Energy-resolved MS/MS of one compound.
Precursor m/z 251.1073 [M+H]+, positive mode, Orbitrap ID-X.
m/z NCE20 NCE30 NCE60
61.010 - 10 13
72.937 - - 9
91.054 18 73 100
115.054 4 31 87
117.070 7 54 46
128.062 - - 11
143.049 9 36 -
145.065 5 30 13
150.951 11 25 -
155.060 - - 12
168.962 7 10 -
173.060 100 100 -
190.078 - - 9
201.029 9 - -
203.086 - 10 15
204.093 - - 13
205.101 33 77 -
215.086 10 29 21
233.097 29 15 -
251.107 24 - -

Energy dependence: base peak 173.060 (C11H9O2+) at low CE -> 91.054 (C7H7+) at high CE.
Peak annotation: 233.097 C17H13O+, 215.086 C17H11+, 205.101 C16H13+, 204.093 C16H12+, 203.086 C16H11+, 173.060 C11H9O2+, 145.065 C10H9O+, 143.049 C10H7O+
Deduce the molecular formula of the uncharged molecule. C17H14O2
What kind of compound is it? Dihydrofurans / Furanones
How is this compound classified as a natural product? Shikimates and Phenylpropanoids / Diazotetronic acids and derivatives / Pulvinones
Give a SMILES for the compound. O=C1OCC(c2ccccc2)=C1Cc1ccccc1
Any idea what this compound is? Ralfuranone L
What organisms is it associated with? Ralstonia solanacearum
